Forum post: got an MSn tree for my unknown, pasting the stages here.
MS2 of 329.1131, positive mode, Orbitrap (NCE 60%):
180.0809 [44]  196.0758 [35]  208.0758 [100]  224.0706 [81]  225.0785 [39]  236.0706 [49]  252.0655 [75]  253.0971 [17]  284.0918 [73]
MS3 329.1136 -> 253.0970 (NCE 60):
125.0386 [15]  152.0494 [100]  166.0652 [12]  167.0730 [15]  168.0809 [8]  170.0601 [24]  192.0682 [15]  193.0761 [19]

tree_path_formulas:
C17H17N2O5+ -(C2H4O3)-> C15H13N2O2+
adduct: [M+H-H2O]+
formula: C17H18N2O6
class: Pyridines and derivatives / Hydropyridines
smiles: COC(=O)C1=C(C)NC(C)=C(C(=O)OC)C1c1ccccc1[N+](=O)[O-]
name: nifedipine
